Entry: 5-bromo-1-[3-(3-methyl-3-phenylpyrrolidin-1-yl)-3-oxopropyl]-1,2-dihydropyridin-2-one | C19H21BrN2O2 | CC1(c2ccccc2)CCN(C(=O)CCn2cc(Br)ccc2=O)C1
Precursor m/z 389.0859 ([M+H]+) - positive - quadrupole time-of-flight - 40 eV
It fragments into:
large: m/z 216.139 [C14H18NO+]
medium: m/z 162.128 [C11H16N+]	160.113 [C11H14N+]	145.102 [C11H13+]	84.045 [C4H6NO+]
small: m/z 227.967 [C8H7BrNO2+]	173.956 [C5H5BrNO+]	117.071 [C9H9+]	84.081 [C5H10N+]	72.045 [C3H6NO+]
